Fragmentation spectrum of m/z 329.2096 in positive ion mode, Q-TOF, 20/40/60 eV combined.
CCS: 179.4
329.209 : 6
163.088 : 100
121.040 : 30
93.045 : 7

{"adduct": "[M+H]+", "formula": "C17H24N6O", "smiles": "CC(C)Nc1ccc(C(=O)N2CCC(Cn3ccnn3)CC2)cn1"}
